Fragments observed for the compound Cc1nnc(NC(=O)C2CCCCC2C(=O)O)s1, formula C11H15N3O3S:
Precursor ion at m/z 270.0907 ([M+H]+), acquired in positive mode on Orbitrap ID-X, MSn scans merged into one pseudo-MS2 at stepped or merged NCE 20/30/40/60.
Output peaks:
peak 43.0291 / 29
peak 47.9902 / 10
peak 69.0082 / 10
peak 75.0010 / 35
peak 81.0697 / 81
peak 109.0648 / 9
peak 116.0276 / 100
peak 127.0753 / 8
peak 142.0069 / 28
peak 155.0703 / 18
peak 252.0802 / 40
peak 270.0909 / 20
